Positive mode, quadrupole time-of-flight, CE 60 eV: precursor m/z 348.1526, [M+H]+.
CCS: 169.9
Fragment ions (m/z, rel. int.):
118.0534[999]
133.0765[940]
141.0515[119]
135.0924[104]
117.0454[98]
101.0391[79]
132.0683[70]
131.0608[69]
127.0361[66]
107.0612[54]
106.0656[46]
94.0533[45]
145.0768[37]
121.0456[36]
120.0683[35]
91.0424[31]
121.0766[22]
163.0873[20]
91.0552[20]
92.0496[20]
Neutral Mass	347.1445
Precursor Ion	C18H20F2N3O2+
Fragments	141.0515 C8H7F2+; 133.0765 C8H9N2+; 101.0391 C8H5+
Formula	C18H19F2N3O2
Rdbe	10
Groups	amide, benzene ring, pyrimidine, aryl fluoride
Smiles	c1(CCC(=O)NC2(c3ncccn3)CCOCC2)cccc(F)c1F
